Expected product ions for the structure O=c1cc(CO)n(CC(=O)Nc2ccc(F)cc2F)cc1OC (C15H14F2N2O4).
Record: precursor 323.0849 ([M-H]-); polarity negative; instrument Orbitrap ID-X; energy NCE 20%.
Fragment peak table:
<pre>
> 124.0397	127
> 128.0309	37
> 138.0552	87
> 194.0448	1000
> 323.0838	34
</pre>
